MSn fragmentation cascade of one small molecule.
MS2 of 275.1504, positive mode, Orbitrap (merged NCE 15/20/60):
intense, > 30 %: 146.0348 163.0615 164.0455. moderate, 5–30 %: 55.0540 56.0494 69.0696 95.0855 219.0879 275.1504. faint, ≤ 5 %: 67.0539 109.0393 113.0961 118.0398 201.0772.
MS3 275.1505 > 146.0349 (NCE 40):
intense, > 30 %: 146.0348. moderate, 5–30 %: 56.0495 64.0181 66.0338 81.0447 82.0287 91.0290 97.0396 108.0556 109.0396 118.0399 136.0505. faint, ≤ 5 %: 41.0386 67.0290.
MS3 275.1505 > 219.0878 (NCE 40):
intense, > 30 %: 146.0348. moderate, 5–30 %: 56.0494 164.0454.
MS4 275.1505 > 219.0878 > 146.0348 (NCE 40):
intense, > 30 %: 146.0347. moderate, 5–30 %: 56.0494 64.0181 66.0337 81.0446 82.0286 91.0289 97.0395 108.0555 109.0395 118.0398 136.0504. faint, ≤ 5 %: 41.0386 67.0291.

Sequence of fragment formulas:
C14H19N4O2+ -(C7H15NO)-> C7H4N3O+
C14H19N4O2+ -(C4H8)-> C10H11N4O2+ -(C3H7NO)-> C7H4N3O+
Give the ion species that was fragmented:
[M+H]+
Which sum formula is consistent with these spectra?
C14H18N4O2
Predicted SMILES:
CC1(C)CC(NC(=O)c2cnn3cccnc23)CCO1
